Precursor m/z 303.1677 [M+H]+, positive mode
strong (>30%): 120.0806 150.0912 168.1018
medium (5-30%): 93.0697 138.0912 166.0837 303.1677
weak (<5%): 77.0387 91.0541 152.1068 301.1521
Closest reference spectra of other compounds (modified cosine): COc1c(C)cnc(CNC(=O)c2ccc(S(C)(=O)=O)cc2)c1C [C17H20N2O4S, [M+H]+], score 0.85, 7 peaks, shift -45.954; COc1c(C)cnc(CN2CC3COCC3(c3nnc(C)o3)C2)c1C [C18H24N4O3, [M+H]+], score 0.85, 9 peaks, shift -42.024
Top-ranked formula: C15H21F3N2O
Fragment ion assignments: 166.0837 C7H11F3N+; 150.0912 C9H12NO+; 138.0912 C8H12NO+; 120.0806 C8H10N+
Structure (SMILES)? COc1c(C)cnc(CN2CCC(C(F)(F)F)CC2)c1C
Instrument: Orbitrap ID-X
Collision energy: 45% (normalized)
